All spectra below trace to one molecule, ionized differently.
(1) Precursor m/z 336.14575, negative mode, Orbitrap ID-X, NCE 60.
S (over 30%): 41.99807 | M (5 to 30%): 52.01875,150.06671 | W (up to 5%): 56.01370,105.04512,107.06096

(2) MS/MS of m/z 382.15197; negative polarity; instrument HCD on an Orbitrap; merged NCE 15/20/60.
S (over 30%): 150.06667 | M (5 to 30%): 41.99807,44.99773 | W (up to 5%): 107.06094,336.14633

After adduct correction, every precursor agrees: 337.1530 from 336.14575 as [M-H]-, 337.1538 from 382.15197 as [M+HCOO]-.
Formula	C18H19N5O2
Fragments	from the [M+HCOO]- precursor, 336.14633 C18H18N5O2-; 150.06667 C7H8N3O-; 41.99807 CNO-
Smiles	CC(Cc1nc(-c2ccccc2)no1)NC(=O)c1n[nH]c2c1CCC2
